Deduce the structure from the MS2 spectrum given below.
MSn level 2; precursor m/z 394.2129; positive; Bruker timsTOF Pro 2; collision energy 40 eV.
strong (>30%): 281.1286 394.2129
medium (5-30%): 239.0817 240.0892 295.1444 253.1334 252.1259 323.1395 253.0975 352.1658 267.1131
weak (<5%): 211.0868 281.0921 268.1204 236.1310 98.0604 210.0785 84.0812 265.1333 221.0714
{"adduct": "[M+H]+", "formula": "C23H27N3O3", "smiles": "CCCn1c(-c2ccc(OCC(=O)N3CCCC3)c(OC)c2)nc2ccccc21"}
